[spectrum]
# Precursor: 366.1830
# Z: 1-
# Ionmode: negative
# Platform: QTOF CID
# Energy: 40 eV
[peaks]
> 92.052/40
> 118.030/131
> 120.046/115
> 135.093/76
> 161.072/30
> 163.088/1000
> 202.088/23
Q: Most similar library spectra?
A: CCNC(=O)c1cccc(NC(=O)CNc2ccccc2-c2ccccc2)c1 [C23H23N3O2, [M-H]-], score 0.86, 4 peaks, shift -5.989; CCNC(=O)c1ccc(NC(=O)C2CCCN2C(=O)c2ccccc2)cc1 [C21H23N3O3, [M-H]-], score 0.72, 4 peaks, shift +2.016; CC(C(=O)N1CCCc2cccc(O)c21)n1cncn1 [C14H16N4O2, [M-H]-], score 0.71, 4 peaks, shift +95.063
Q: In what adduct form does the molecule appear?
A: [M-H]-
Q: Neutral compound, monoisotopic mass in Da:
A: 367.1896
Q: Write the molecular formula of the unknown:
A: C21H25N3O3
Q: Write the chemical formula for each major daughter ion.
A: 163.088 C9H11N2O-; 135.093 C8H11N2-; 120.046 C7H6NO-; 118.030 C7H4NO-; 92.052 C6H6N-
Q: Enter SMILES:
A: CCC1CN(CC(=O)Nc2cccc(C(=O)N(C)C)c2)c2ccccc2O1
